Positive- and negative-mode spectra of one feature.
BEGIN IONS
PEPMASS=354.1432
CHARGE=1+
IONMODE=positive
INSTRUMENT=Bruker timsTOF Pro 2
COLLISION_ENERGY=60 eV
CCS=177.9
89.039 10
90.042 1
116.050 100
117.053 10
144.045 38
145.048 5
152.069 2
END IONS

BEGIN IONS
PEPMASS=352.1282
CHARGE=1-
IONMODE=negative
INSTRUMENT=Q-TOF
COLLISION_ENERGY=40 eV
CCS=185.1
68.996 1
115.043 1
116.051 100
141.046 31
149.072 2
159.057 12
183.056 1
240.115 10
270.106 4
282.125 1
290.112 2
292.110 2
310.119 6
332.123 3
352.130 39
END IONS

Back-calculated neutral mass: 353.1359 from 354.1432 as [M+H]+; 353.1355 from 352.1282 as [M-H]-.
Q: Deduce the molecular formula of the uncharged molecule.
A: C17H18F3N3O2
Q: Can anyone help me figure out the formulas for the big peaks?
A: from the [M+H]+ precursor, 144.045 C9H6NO+, 116.050 C8H6N+
Q: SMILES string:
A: CC(=O)N1CC(NC(=O)c2ccc3[nH]ccc3c2)CCC1C(F)(F)F
